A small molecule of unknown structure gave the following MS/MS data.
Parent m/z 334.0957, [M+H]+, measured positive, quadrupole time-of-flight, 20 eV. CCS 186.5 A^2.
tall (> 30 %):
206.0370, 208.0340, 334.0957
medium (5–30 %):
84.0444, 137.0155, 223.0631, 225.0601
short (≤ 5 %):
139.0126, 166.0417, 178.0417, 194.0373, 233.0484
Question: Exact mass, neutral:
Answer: 333.0880
Question: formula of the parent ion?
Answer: C16H17ClN3O3+
Question: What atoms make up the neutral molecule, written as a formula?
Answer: C16H16ClN3O3
Question: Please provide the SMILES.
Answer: o1c(CNC(=O)C2CCC(=O)N2)nc(C)c1-c1ccc(Cl)cc1
